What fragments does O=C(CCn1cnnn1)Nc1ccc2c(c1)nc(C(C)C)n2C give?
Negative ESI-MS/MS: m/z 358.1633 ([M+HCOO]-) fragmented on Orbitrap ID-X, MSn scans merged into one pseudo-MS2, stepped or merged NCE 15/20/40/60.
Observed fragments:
41.0031 51
44.9976 9
69.0205 100
158.0723 8
173.0957 70
188.1192 28
284.1510 67
312.1568 92
